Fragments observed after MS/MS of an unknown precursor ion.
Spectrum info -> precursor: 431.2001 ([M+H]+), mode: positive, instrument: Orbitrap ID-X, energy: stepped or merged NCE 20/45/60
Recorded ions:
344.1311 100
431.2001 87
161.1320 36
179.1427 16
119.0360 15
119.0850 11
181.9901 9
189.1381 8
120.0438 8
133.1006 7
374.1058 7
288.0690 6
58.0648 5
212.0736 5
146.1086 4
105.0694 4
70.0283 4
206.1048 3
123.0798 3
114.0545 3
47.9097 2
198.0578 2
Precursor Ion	C23H31N2O4S+
Neutral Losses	C4H9NO (morpholine) to 344.1311
Formula	C23H30N2O4S
Groups	amide; aniline nitrogen; sulfonamide; benzene ring; morpholine
Smiles	C1CN(C(=O)c2ccc(NS(=O)(=O)c3cc(C(C)(C)C)cc(C)c3C)cc2)CCO1
